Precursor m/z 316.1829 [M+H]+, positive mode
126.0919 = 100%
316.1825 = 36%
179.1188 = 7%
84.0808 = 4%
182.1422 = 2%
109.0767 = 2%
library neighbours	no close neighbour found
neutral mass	315.1747
candidate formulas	C17H27ClFNO (-2.8 ppm), C18H22FN3O (+3.0 ppm), C8H20F3N9O (+4.2 ppm); 23 CHNOPSFCl formulas within 10 ppm
formula	C18H22FN3O
fragments	179.1188 C10H15N2O+; 126.0919 C7H12NO+; 84.0808 C5H10N+
rdbe	9
smiles	CC(=O)N(CC1CCCN1Cc1ccc(C#N)cc1F)C1CC1
instrument	Bruker timsTOF Pro 2
collision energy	20 eV
ccs	173.2
